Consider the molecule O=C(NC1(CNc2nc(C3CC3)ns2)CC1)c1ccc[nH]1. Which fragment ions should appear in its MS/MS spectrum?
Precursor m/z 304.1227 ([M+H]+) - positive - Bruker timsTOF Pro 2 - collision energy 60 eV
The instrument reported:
S >30%: m/z 94.030,100.022
M 5-30%: m/z 66.035,70.067,75.002,142.044
W <5%: m/z 68.051,85.012,85.077,96.056,112.088
CCS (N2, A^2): 171.3
